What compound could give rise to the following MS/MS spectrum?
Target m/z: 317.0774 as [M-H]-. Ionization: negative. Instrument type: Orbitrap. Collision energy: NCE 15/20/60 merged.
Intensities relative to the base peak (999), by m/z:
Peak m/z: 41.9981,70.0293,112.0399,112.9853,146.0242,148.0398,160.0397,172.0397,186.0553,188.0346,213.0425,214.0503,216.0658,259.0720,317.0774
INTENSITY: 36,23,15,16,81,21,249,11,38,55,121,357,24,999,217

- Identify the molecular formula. C15H14N2O6
- Propose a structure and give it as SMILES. O=C(O)COc1cccc2c1CN(C1CCC(=O)NC1=O)C2=O
